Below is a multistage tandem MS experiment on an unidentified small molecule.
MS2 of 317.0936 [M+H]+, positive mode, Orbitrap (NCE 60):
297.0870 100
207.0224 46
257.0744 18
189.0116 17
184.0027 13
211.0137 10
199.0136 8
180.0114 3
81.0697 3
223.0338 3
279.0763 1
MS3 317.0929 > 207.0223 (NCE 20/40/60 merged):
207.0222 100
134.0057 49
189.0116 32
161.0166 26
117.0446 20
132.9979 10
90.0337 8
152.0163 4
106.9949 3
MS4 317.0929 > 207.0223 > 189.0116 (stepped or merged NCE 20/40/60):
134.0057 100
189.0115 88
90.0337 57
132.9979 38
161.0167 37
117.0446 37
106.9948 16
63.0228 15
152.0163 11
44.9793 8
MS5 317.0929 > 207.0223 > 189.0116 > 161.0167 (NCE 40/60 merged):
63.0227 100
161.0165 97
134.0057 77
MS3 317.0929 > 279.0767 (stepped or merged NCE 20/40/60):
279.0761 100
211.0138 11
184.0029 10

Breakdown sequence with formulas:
C14H16F3N2OS+ -(FH3O)-> C14H13F2N2S+
FORMULA: C14H15F3N2OS
SMILES: OCC1CCN(c2nc3c(C(F)(F)F)cccc3s2)CC1
